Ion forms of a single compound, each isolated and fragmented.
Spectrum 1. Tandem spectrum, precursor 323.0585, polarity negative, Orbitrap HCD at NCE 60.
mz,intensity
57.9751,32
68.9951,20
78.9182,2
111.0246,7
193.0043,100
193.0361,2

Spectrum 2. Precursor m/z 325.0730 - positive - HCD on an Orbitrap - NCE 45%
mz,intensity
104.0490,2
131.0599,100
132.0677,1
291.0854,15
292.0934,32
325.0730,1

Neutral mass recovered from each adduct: 324.0658 from 323.0585 as [M-H]-; 324.0657 from 325.0730 as [M+H]+.
Write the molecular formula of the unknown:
C14H11F3N4S
Assigned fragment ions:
from the [M+H]+ precursor, 131.0599 C8H7N2+
Inferred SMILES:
c1ccc2nc(CSc3nc(C)cc(C(F)(F)F)n3)[nH]c2c1
